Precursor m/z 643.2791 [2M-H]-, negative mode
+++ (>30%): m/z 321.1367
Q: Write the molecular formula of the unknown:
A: C18H18N4O2
Q: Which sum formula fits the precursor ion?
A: C36H35N8O4-
Q: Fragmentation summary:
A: 321.1367 C18H17N4O2-
Q: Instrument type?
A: Bruker timsTOF Pro 2
Q: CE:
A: 20 eV
Q: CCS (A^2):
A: 251.0
